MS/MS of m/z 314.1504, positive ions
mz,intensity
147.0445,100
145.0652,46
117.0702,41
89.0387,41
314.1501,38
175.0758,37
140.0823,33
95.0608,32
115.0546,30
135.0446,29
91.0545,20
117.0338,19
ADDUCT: [M+H]+
FORMULA: C17H19N3O3
SMILES: Cc1cnn(CC(=O)NCC2(c3ccc4c(c3)OCO4)CC2)c1
INSTRUMENT: Bruker timsTOF Pro 2
COLLISION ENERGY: 20/40/60 eV combined
CCS: 174.2
